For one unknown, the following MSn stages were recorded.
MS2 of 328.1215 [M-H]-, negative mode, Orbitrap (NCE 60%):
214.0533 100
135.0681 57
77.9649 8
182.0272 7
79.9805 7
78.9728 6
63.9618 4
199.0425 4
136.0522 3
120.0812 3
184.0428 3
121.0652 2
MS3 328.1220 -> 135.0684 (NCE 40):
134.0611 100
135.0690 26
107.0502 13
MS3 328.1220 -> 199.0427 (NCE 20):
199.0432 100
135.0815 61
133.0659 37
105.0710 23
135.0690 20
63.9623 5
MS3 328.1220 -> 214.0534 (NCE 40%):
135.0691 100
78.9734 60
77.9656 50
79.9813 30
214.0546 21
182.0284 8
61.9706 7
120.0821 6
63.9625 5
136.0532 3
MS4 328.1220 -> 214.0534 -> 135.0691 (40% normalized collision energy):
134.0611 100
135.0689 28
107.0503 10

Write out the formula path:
C15H22NO5S- -(C6H11NO2)-> C9H11O3S-
C15H22NO5S- -(C6H10O2)-> C9H12NO3S-
1. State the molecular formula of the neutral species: C15H23NO5S
2. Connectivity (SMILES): c1(OC)cc(C)c(C)cc1S(=O)(=O)NCC1(O)CCOCC1
